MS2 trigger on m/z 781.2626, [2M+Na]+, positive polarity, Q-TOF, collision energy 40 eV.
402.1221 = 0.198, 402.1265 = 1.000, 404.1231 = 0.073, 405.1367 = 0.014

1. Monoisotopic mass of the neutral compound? 379.1354
2. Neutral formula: C21H21N3O2S
